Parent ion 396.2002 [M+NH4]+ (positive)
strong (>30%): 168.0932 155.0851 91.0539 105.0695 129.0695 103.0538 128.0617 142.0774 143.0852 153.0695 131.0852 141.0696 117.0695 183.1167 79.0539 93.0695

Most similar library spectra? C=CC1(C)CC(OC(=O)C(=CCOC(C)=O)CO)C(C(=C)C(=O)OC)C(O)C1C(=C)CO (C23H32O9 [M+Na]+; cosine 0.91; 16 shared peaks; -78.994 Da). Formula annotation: C20H26O7. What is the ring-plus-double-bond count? 8. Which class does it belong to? Terpene lactones. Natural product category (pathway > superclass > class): Terpenoids; Sesquiterpenoids. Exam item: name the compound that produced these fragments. cnicin. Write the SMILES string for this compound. C=C(C(=O)OC1CC(C)=CCCC(CO)=CC2OC(=O)C(=C)C21)C(O)CO. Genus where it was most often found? Centaurea. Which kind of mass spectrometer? Orbitrap ID-X. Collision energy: NCE 60%.
